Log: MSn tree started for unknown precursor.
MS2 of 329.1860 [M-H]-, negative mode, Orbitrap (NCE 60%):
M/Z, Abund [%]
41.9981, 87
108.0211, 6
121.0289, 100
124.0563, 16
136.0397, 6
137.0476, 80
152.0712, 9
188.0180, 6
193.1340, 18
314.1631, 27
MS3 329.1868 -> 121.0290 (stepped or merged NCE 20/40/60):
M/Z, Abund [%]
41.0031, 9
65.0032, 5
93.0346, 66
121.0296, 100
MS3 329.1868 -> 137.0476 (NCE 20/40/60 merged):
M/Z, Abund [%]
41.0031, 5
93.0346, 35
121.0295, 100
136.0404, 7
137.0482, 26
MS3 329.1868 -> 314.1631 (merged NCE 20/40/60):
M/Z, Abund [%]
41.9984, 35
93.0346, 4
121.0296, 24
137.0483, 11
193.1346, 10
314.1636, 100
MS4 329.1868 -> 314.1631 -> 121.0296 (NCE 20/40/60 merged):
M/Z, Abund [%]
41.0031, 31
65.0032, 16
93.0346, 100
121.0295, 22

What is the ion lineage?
C19H25N2O3- -(C12H20N2O)-> C7H5O2-
C19H25N2O3- -(C12H18NO)-> C7H7NO2-
C19H25N2O3- -(CH3)-> C18H22N2O3- -(C11H17N2O)-> C7H5O2-
What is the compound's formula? C19H26N2O3. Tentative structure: COc1ccc(CNC(=O)NC23CC4CC(CC(C4)C2)C3)cc1O.
